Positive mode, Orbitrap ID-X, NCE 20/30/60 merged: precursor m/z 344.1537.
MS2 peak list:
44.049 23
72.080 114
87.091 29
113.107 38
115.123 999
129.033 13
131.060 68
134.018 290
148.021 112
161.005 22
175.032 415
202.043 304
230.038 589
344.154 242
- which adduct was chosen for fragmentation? [M+H]+
- What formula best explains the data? C17H21N5OS
- Structure, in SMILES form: CCN1CCN(C(c2ccccc2)c2sc3ncnn3c2O)CC1
